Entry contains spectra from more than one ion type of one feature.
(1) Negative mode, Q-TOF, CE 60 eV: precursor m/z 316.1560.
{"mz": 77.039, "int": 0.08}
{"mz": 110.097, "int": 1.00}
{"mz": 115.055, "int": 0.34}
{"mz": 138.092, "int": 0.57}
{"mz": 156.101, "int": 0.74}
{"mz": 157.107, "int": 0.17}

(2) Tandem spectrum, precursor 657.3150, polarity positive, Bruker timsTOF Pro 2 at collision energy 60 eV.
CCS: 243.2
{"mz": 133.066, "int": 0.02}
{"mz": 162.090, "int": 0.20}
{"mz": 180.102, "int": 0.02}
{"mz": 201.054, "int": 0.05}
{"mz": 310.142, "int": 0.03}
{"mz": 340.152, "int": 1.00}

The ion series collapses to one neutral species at 317.1633 from 316.1560 as [M-H]-, 317.1629 from 657.3150 as [2M+Na]+.
FORMULA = C18H23NO4
FRAGMENTS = from the [M-H]- precursor, 156.101 C8H14NO2-; 138.092 C8H12NO-; 115.055 C9H7-; 110.097 C7H12N-; 77.039 C6H5-
SMILES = O=C(O)CCC1CCCCN1C(=O)C1OCCc2ccccc21
